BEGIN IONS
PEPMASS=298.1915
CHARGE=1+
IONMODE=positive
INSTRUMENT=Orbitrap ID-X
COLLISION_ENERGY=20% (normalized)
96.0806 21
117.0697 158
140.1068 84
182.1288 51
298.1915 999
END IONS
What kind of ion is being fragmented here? [M+H]+. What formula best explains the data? C18H23N3O. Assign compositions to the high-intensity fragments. 182.1288 C9H16N3O+; 117.0697 C9H9+. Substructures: secondary amine; benzene ring; piperidine. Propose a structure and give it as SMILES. c1ccc2c(c1)CCC2c1noc(CCC2CCCNC2)n1.
